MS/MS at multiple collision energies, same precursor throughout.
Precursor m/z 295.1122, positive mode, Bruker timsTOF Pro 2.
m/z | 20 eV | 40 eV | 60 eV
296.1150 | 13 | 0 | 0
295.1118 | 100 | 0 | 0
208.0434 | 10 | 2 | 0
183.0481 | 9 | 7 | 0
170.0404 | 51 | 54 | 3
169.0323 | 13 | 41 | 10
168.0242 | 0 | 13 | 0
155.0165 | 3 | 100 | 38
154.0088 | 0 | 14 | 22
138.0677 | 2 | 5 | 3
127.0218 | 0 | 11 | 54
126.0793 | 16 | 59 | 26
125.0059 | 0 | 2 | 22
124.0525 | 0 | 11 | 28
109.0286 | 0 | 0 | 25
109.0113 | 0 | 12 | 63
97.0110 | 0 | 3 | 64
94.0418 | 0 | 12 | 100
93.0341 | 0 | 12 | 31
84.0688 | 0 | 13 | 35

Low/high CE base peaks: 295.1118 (C14H19N2O3S+) / 94.0418 (C6H6O+).
1. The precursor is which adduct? [M+H]+
2. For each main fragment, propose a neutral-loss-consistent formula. 170.0404 C8H10O2S+, 169.0323 C8H9O2S+, 168.0242 C8H8O2S+, 155.0165 C7H7O2S+, 154.0088 C7H6O2S+, 127.0218 C6H7OS+, 126.0793 C6H10N2O+, 125.0059 C6H5OS+
3. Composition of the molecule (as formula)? C14H18N2O3S
4. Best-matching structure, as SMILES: COc1ccc(SCc2nnc(C(C)C)o2)cc1OC
